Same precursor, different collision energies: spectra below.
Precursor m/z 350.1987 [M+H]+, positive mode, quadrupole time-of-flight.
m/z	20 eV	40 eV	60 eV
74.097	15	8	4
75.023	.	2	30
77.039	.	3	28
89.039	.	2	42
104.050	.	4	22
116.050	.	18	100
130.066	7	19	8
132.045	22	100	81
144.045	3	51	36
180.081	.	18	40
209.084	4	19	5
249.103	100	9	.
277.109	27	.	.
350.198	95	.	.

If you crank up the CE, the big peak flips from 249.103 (C16H13N2O+) to 116.050 (C8H6N+).
Question: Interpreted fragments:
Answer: 277.109 C16H13N4O+, 249.103 C16H13N2O+, 180.081 C13H10N+, 132.045 C8H6NO+, 130.066 C9H8N+, 116.050 C8H6N+, 104.050 C7H6N+, 89.039 C7H5+
Question: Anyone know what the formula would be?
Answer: C20H23N5O
Question: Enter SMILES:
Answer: c1ccc(-n2ccnn2)cc1C(=O)Nc1ccccc1CN(CC)CC
